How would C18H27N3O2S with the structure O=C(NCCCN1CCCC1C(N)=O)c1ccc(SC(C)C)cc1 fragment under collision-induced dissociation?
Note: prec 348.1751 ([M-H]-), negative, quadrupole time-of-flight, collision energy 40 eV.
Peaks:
164.0171 -> 999 C8H6NOS- / 108.0043 -> 528 C6H4S- / 151.0581 -> 409 C9H11S- / 303.1540 -> 403 C17H23N2OS- / 165.0257 -> 384 C8H7NOS- / 178.0326 -> 358 C9H8NOS- / 194.0646 -> 248 C10H12NOS- / 259.0908 -> 187 C14H15N2OS- / 122.0183 -> 138 / 122.0225 -> 104
Ion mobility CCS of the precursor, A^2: 189.4
